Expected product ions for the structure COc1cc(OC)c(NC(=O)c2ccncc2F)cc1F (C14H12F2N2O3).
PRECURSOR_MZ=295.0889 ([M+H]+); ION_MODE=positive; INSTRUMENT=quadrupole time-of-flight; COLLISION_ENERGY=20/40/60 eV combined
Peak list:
tall: 295.0898 97.0328 98.0406 | medium: 156.0463 124.0199 171.0700 96.0248 128.0510 | short: 117.0701 78.0344 113.0276 111.0486 277.0788 280.0658 70.0219 275.0823 71.0296 76.0188 115.0549
Collision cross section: 171.1
